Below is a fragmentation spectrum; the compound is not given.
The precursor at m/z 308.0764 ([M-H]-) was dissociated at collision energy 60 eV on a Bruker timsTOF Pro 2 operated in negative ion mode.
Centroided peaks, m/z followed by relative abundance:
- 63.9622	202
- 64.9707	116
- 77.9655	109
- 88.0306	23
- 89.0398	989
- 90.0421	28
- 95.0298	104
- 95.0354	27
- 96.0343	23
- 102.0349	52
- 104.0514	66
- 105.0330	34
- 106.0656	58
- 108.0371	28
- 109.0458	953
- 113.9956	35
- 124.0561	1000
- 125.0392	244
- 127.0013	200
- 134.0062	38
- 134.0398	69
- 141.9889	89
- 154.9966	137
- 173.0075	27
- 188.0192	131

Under [M-H]-, neutral M equals 308.0764 + 1.0073 = 309.0837 Da.
Formula: C15H16FNO3S, +0.6 ppm, RDBE 8 (one of 48 candidates at 10 ppm).
Consistent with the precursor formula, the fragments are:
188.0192 C7H7FNO2S-, loss of C8H8O
127.0013 C6H4FS-, loss of C9H11NO3
109.0458 C7H6F-, loss of C8H9NO3S
89.0398 C7H5-, loss of C8H10FNO3S
63.9622 O2S-, loss of C15H15FNO
Substructure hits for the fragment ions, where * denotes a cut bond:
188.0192 *NS(=O)(=O)c1cccc(F)c1C
109.0458 *c1cccc(F)c1C
Result: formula C15H16FNO3S, SMILES Cc1c(F)cccc1S(=O)(=O)NCc1cccc(CO)c1
